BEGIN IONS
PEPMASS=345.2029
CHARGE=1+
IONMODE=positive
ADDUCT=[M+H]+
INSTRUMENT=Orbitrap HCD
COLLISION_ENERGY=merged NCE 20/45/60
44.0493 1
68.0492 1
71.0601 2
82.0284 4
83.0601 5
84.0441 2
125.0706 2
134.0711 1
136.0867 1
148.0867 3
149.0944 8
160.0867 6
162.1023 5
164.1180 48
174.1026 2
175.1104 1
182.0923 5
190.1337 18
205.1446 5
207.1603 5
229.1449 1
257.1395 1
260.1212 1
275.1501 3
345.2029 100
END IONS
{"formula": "C17H24N6O2", "smiles": "CCc1c(C)ncnc1N1CCN(c2cc(=O)n(C)c(=O)n2C)CC1"}
